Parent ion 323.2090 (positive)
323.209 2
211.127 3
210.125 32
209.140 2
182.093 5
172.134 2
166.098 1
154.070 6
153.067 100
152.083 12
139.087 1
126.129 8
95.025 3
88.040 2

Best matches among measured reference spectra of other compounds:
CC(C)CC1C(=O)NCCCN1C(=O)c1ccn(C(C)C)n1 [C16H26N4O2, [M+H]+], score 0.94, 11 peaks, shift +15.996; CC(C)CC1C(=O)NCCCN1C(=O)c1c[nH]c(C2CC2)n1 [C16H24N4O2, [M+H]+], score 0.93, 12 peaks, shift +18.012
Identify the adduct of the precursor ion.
[M+H]+
Q: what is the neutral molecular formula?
C16H26N4O3
Deduced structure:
COCCn1ccc(C(=O)N2CCCNC(=O)C2CC(C)C)n1
Instrument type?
Bruker timsTOF Pro 2
Which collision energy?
40 eV
